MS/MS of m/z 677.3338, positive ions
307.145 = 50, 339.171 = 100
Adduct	[2M+H]+
Formula	C20H22N2O3
Smiles	N1C(=O)CCCc2cc(NC(=O)C(C)(OC)c3ccccc3)ccc21
Instrument	Bruker timsTOF Pro 2
Collision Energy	20 eV
Ccs	266.4
